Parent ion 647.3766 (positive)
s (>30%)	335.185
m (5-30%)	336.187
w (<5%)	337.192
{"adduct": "[2M+Na]+", "formula": "C18H24N4O", "precursor_ion": "C36H48N8NaO2+", "fragments": "335.185 C18H24N4NaO+", "rdbe": "9", "instrument": "Bruker timsTOF Pro 2", "collision_energy": "20/40/60 eV combined", "ccs": "248.7"}
